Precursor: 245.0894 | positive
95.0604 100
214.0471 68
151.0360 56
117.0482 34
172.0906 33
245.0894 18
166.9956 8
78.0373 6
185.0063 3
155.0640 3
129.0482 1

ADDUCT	[M+H]+
CANDIDATE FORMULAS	C9H8N8O (+0.1 ppm), C9H16N4S2 (+2.0 ppm), C6H17FN4OS2 (-2.7 ppm); 10 CHNOPSFCl formulas within 5 ppm
FORMULA	C9H16N4S2
CLASS	Azoles / Imidazoles
SMILES	CN=C(S)NCCSCc1nc[nH]c1C
NAME	Metiamide
INSTRUMENT	Orbitrap ID-X
COLLISION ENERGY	15% (normalized)
